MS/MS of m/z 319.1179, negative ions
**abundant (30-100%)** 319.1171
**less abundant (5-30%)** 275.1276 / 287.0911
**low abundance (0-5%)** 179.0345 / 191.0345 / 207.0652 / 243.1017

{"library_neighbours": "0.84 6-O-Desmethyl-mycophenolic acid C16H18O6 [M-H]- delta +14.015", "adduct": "[M-H]-", "candidate_formulas": "C11H21FN6S2 (-0.4 ppm), C17H20O6 (-2.5 ppm), C8H19F3N6O2S (+3.0 ppm); 24 CHNOPSFCl formulas within 5 ppm", "formula": "C17H20O6", "fragments": "287.0911 C16H15O5-; 275.1276 C16H19O4-; 243.1017 C15H15O3-", "class": "Isobenzofuranones", "np_class": "Polyketides > Cyclic polyketides > Phthalide derivatives", "name": "mycophenolic acid", "smiles": "COc1c(C)c2c(c(O)c1CC=C(C)CCC(=O)O)C(=O)OC2", "main_genus": "Penicillium", "instrument": "Orbitrap ID-X", "collision_energy": "NCE 20"}
